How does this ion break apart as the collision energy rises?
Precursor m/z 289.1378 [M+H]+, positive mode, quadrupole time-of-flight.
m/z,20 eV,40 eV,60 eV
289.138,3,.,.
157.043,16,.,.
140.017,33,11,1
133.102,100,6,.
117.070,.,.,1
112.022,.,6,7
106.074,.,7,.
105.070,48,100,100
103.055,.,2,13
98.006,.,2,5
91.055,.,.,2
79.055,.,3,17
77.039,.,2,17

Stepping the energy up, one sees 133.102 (C10H13+) lose its lead to 105.070 (C8H9+).
- For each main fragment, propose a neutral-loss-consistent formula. 157.043 C6H9N2OS+, 140.017 C6H6NOS+, 133.102 C10H13+, 105.070 C8H9+, 103.055 C8H7+, 79.055 C6H7+, 77.039 C6H5+
- Formula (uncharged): C16H20N2OS
- Which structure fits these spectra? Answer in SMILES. C(CC)(NC(=O)CCc1nccs1)c1ccc(C)cc1
